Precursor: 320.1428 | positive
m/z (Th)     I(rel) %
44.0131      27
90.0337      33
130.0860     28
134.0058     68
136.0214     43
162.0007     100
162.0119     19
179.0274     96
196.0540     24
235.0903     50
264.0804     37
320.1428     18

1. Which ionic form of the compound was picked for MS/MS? [M+H]+
2. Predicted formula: C16H21N3O2S
3. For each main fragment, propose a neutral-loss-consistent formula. 264.0804 C12H14N3O2S+; 235.0903 C12H15N2OS+; 179.0274 C8H7N2OS+; 162.0007 C8H4NOS+; 136.0214 C7H6NS+; 134.0058 C7H4NS+; 90.0337 C6H4N+; 44.0131 CH2NO+
4. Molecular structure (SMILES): N(C(=O)c1ccc(NC(=S)NC(=O)C2CC2)cc1)C(C)(C)C
5. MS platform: Orbitrap ID-X, MSn scans merged into one pseudo-MS2
6. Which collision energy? stepped or merged NCE 20/30/40/60
